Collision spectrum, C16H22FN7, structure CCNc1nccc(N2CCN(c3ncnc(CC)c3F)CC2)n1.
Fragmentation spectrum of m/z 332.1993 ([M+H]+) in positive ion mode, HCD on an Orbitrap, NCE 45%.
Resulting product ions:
137.0819(124) = C6H9N4+
163.0978(65) = C8H11N4+
165.1134(766) = C8H13N4+
168.0931(1000) = C8H11FN3+
191.1291(336) = C10H15N4+
194.1089(681) = C10H13FN3+
332.2007(624) = C16H23FN7+
